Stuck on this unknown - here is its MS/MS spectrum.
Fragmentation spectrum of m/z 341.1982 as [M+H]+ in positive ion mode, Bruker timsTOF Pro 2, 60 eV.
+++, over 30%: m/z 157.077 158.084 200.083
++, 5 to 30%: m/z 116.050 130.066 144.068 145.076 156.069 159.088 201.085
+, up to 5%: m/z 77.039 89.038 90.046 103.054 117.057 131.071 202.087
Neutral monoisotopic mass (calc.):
340.1899
Determine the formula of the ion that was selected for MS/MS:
C19H25N4O2+
Fragment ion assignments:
200.083 C11H10N3O+; 158.084 C10H10N2+; 157.077 C10H9N2+; 144.068 C9H8N2+; 130.066 C9H8N+
Label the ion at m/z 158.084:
C10H10N2+
What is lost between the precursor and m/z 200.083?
C8H15NO
Elemental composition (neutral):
C19H24N4O2
RDBE:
10
Key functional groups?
urea; benzene ring; morpholine; imidazole
Molecular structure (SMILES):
O=C(NCc1cccc(-n2ccnc2)c1)N1CCOC2(CCCC2)C1
